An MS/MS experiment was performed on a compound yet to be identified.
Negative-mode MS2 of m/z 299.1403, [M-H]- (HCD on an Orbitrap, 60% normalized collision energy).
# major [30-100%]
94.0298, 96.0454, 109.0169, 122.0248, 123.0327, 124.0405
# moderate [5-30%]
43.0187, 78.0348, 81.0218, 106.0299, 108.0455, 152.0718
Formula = C17H20N2O3
Smiles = CCc1ccccc1NC(=O)c1cc(=O)c(OCC)cn1C
